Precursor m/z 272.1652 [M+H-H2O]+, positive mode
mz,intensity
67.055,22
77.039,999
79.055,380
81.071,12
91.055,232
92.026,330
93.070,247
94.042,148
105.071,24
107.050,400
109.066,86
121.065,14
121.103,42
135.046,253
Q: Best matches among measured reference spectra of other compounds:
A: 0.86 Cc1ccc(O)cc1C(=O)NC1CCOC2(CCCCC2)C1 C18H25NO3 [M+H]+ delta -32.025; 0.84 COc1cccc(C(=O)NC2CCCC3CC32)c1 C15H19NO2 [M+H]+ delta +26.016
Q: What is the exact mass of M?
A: 289.1678
Q: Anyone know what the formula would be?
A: C17H23NO3
Q: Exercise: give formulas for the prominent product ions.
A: 135.046 C8H7O2+, 107.050 C7H7O+, 94.042 C6H6O+, 93.070 C7H9+, 92.026 C6H4O+, 91.055 C7H7+, 79.055 C6H7+, 77.039 C6H5+
Q: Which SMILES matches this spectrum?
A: COc1cccc(C(=O)NCCC2(O)CC3CCC2C3)c1
Q: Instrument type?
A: Bruker timsTOF Pro 2
Q: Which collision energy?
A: 60 eV
Q: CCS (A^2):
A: 164.5
